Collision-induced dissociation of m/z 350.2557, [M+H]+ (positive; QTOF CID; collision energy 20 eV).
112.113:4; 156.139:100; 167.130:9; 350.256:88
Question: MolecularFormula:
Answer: C18H31N5O2
Question: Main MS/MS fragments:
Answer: 167.130 C8H15N4+, 156.139 C9H18NO+, 112.113 C7H14N+
Question: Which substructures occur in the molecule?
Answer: amide; secondary amine; piperazine; pyrazole
Question: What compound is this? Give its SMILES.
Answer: CC(C)C(NC1CCOCC1)C(=O)N1CCN(c2cnn(C)c2)CC1
